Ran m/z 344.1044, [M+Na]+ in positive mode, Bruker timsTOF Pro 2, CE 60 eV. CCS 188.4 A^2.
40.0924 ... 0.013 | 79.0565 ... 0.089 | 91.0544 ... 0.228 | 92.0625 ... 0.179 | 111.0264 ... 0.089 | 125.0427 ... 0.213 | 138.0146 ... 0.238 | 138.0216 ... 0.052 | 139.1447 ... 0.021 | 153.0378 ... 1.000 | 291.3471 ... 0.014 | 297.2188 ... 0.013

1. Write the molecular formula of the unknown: C15H19N3O3S
2. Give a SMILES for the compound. CCc1sc(C(=O)NC2(c3ncon3)CCOCC2)cc1C
3. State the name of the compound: 5-ethyl-4-methyl-N-[4-(1,2,4-oxadiazol-3-yl)oxan-4-yl]thiophene-2-carboxamide
